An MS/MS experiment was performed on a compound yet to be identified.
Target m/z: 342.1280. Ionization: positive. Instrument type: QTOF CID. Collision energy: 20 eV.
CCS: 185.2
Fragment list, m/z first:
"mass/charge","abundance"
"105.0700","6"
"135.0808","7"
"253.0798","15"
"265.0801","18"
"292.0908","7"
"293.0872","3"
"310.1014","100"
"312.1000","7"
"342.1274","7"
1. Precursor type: [M+H]+
2. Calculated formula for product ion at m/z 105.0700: C8H9+
3. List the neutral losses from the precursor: CH4O (methanol) to 310.1014
4. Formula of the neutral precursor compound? C18H19N3O2S
5. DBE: 11
6. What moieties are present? amide; methoxy; benzene ring; thiophene; pyrazole
7. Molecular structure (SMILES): COCc1cccc(CNC(=O)Cn2ccc(-c3ccsc3)n2)c1
